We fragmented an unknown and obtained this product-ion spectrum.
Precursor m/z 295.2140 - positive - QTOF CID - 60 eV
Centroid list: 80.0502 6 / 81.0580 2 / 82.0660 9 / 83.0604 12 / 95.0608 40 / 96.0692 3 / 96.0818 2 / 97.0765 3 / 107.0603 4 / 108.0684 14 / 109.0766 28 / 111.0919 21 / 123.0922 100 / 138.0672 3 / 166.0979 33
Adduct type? [M+H]+. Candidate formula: C15H26N4O2. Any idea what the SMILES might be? CCc1nn(C)cc1CNC(=O)N1CCOC(C)(CC)C1.
